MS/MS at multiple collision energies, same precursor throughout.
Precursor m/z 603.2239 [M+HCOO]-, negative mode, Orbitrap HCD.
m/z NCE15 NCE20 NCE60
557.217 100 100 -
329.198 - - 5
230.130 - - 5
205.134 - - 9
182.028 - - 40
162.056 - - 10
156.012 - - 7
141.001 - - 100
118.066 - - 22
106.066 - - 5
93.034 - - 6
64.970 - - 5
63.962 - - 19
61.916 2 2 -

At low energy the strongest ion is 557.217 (C26H33N6O6S-), but at high energy 141.001 (C6H5O2S-) outgrows it.
Provide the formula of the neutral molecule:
C26H34N6O6S
Structural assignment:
c1ccccc1S(=O)(=O)N1CCCC1C(=O)NC(Cc1ccc(NC(=O)CCCCN=C(N)N)cc1)C(=O)O
